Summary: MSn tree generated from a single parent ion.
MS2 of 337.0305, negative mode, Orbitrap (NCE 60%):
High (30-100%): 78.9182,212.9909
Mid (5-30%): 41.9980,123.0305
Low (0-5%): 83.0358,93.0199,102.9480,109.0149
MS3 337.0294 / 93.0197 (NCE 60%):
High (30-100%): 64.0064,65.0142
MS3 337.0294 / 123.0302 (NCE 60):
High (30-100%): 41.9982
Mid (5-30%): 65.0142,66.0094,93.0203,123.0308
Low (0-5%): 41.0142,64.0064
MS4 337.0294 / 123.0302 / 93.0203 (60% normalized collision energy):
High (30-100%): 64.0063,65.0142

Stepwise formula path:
C13H14BrN4O2-, minus C10H13BrO2 gives C3HN4-
Adduct: [M-H]-
Formula: C13H15BrN4O2
Smiles: CC(C)c1ccc(OCC(=O)Nc2ncn[nH]2)c(Br)c1
